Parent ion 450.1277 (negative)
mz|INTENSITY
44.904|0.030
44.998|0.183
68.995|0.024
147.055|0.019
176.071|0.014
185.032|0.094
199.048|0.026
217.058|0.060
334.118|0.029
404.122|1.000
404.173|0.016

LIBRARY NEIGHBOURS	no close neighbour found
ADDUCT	[M+HCOO]-
FORMULA	C20H18F3N3O3
GROUPS	amide; benzene ring; imidazole; trifluoromethyl
SMILES	c1(CNC(=O)Cn2c(C(F)(F)F)nc3ccccc32)ccc2c(c1)OCCCO2
NAME	N-[(3,4-DIHYDRO-2H-1,5-BENZODIOXEPIN-7-YL)METHYL]-2-[2-(TRIFLUOROMETHYL)-1H-1,3-BENZODIAZOL-1-YL]ACETAMIDE
INSTRUMENT	Orbitrap ID-X
COLLISION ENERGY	NCE 20%
